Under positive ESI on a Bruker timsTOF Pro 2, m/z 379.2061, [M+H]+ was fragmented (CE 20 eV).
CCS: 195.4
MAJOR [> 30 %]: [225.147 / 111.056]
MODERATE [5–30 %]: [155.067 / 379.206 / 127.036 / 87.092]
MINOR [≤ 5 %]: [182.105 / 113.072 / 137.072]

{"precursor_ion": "C18H25F2N6O+", "fragments": "225.147 C9H17N6O+; 155.067 C9H9F2+; 111.056 C5H7N2O+", "formula": "C18H24F2N6O", "smiles": "CCC(c1ccc(F)cc1F)N1CCN(C(=O)c2cn(CCN)nn2)CC1", "name": "2-(4-{4-[1-(2,4-difluorophenyl)propyl]piperazine-1-carbonyl}-1H-1,2,3-triazol-1-yl)ethan-1-amine"}
